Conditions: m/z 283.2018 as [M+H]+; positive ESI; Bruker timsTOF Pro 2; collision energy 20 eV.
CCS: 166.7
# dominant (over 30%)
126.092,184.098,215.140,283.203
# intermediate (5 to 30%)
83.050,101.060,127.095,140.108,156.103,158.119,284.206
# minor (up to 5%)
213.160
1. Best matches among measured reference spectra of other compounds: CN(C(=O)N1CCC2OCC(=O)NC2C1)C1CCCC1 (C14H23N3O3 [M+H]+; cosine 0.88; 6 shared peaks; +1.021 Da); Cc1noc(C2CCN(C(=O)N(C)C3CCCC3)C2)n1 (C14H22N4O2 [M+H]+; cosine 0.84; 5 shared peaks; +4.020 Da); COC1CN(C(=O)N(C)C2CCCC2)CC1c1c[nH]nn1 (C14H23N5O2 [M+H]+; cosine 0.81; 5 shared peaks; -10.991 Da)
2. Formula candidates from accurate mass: C15H26N2O3 (+0.6 ppm), C10H27ClN6O (+3.7 ppm), C9H27N6O2P (+4.3 ppm), C15H26F4 (-9.0 ppm), C13H25F3N2O (+9.3 ppm); 11 CHNOPSFCl formulas within 10 ppm
3. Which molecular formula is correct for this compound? C15H26N2O3
4. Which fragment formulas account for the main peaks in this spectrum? 215.140 C10H19N2O3+; 184.098 C9H14NO3+; 158.119 C8H16NO2+; 156.103 C8H14NO2+; 140.108 C8H14NO+; 126.092 C7H12NO+; 101.060 C5H9O2+; 83.050 C5H7O+
5. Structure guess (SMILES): N1(C(=O)N(C)C2CCCC2)CC(C)OC2(CCOC2)C1
